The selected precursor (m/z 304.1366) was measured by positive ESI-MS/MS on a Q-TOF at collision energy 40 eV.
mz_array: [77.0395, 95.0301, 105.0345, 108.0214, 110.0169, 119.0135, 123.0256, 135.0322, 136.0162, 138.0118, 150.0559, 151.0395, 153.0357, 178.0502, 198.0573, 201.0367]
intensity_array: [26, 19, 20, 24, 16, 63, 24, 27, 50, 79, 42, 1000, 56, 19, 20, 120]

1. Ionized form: [M+H]+
2. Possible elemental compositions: C15H15F2N5 (-0.8 ppm), C12H24F3NS2 (-3.0 ppm), C14H19F2NO4 (+3.7 ppm), C14H20ClF2N3 (-6.8 ppm); 33 CHNOPSFCl formulas within 10 ppm
3. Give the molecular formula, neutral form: C14H19F2NO4
4. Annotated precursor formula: C14H20F2NO4+
5. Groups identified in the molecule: amide; alcohol; methoxy; benzene ring
6. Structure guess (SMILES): COc1cccc(C(=O)NC(CO)C(C)C)c1OC(F)F
7. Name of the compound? 2-(difluoromethoxy)-N-[(2S)-1-hydroxy-3-methylbutan-2-yl]-3-methoxybenzamide
